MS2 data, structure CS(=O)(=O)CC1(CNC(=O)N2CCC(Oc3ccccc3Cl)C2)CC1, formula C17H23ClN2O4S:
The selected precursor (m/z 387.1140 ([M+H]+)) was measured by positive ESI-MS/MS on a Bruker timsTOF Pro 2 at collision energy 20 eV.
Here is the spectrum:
70.0658 2 C4H8N+
147.0476 10 C6H11O2S+
196.0162 4 C9H7ClNO2+
198.0683 100 C10H13ClNO+
224.0475 38 C11H11ClNO2+
241.0742 9 C11H14ClN2O2+
307.1212 7 C16H20ClN2O2+
387.1143 94 C17H24ClN2O4S+
Ion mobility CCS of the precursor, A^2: 185.5
